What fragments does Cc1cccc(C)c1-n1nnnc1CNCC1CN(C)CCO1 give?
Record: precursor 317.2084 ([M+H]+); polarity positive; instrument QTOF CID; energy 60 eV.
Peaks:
```
pk 161.071 73
pk 146.048 92
pk 133.040 98
pk 132.069 52
pk 131.061 52
pk 130.065 43
pk 105.045 112
pk 103.055 56 = C8H7+
pk 100.076 1000 = C5H10NO+
pk 85.052 397 = C2H5N4+
pk 84.081 43 = C5H10N+
pk 82.065 75 = C5H8N+
pk 77.039 42 = C6H5+
pk 72.081 137 = C4H10N+
pk 72.045 164 = C3H6NO+
pk 70.065 136 = C4H8N+
```
